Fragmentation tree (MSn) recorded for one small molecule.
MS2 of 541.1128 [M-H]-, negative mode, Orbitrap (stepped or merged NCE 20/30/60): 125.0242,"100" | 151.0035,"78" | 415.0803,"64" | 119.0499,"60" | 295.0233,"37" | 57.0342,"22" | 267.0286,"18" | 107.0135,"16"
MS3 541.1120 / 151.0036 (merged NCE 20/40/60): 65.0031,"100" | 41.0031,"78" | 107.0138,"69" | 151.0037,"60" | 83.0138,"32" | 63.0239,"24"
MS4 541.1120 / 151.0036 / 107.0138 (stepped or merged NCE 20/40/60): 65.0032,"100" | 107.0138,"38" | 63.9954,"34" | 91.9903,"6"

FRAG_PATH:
C30H21O10-, minus C23H18O6 gives C7H3O4-, minus CO2 gives C6H3O2-
State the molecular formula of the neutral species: C30H22O10
Any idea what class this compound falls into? Biflavonoids and polyflavonoids
NPClassifier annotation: Shikimates and Phenylpropanoids > Flavonoids
Proposed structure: O=C1CC(c2ccc(O)cc2)Oc2c1c(O)cc(O)c2C1C(=O)c2c(O)cc(O)cc2OC1c1ccc(O)cc1
Anyone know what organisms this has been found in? Garcinia multiflora, Garcinia kola, Garcinia dulcis and others
